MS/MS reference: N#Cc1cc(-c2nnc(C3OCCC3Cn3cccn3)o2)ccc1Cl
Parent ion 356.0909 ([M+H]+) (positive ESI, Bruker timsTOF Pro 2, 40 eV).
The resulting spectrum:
81.045 11 C4H5N2+
83.050 100 C5H7O+
96.045 8
163.006 34 C8H4ClN2+
163.995 12
190.018 11 C9H5ClN3+
258.043 17 C13H9ClN3O+
288.054 49 C14H11ClN3O2+
Ion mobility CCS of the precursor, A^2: 187.6
